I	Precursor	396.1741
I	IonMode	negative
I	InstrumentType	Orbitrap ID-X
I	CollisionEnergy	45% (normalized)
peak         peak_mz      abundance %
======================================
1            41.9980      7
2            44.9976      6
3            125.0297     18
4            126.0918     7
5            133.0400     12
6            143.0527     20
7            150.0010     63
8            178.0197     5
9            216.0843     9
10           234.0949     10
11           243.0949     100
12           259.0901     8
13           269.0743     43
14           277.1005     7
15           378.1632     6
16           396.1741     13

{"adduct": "[M-H]-", "formula": "C22H27N3O2S", "smiles": "NC(=O)c1c(NC(=O)C2CCCCC2)sc2c1CCN(Cc1ccccc1)C2"}
